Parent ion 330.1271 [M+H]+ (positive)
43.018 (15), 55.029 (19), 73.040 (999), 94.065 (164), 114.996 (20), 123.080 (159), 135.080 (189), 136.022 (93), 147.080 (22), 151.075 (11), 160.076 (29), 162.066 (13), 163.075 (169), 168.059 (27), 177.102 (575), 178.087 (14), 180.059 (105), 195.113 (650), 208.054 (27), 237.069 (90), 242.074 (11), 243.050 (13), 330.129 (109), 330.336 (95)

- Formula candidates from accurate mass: C17H19N3O2S (+0.1 ppm), C9H23N5O4S2 (+2.1 ppm), C12H20ClN7S (+2.7 ppm), C11H25Cl2N5S (-2.9 ppm), C14H17F2N3O4 (+3.4 ppm); 27 CHNOPSFCl formulas within 5 ppm
- Molecular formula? C17H19N3O2S
- Precursor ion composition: C17H20N3O2S+
- Product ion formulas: 195.113 C10H15N2O2+; 180.059 C8H10N3S+; 177.102 C10H13N2O+; 163.075 C10H11O2+; 135.080 C9H11O+; 123.080 C8H11O+; 94.065 C6H8N+; 73.040 C2H5N2O+
- Inferred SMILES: Cc1ccc(C)c(OCC(=O)NNC(=S)Nc2ccccc2)c1
- Which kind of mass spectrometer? Orbitrap ID-X
- Collision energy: NCE 20
